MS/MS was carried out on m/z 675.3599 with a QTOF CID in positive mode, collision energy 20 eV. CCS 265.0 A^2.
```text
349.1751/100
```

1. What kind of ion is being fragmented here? [2M+Na]+
2. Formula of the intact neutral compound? C17H22N6O
3. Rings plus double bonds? 10
